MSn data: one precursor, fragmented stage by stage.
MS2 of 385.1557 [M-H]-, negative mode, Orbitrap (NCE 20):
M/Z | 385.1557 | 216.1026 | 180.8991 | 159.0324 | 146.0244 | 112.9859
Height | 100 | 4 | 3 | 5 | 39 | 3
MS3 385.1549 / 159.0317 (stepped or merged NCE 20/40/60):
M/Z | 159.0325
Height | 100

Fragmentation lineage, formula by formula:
C24H21N2O3-, minus C15H16NO gives C9H5NO2-
1. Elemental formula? C24H22N2O3
2. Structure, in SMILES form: CC(C)CC(C(=O)Nc1ccc2ccccc2c1)N1C(=O)c2ccccc2C1=O
3. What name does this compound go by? 2-(1,3-dioxo-1,3-dihydro-2H-isoindol-2-yl)-4-methyl-N-(2-naphthyl)pentanamide
